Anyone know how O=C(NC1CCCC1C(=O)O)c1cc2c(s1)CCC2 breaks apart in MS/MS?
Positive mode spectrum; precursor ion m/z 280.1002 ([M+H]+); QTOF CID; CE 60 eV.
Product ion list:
mz,intensity
70.9948,5
77.0390,38
79.0545,50
82.9953,3
91.0551,7
94.9946,2
97.0111,6
107.0497,9
123.0266,32
151.0216,100
153.0184,4
164.0712,5
CCS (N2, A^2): 164.2
